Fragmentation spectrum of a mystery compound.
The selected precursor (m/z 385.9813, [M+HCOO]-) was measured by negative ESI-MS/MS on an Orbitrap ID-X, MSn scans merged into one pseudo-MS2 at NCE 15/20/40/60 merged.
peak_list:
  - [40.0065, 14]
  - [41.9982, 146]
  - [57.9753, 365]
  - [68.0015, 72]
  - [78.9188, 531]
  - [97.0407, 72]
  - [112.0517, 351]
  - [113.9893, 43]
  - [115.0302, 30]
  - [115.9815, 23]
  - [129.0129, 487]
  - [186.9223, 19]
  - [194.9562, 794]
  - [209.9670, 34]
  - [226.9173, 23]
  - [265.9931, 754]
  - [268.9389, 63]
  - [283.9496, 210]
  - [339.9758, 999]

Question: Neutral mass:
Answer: 340.9834
Question: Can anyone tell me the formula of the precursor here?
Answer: C13H13BrN3O4S-
Question: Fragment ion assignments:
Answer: 339.9758 C12H11BrN3O2S-; 129.0129 C4H5N2OS-; 78.9188 Br-
Question: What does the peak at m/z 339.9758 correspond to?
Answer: C12H11BrN3O2S-
Question: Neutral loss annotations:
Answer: CH2O2 (formic acid from the adduct) to 339.9758
Question: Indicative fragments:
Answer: 78.9188 = bromide, 41.9982 = cyanate
Question: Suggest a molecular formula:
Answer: C12H12BrN3O2S
Question: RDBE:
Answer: 8
Question: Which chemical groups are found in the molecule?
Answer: amide; thioether; benzene ring; aryl bromide
Question: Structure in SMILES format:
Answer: CCc1nnc(SCC(=O)Nc2cccc(Br)c2)o1
